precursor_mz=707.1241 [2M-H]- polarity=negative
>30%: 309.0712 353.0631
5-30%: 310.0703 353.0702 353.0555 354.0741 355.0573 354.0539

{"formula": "C18H14N2O4S", "rdbe": "13", "instrument": "Bruker timsTOF Pro 2", "collision_energy": "40 eV", "ccs": "248.0"}
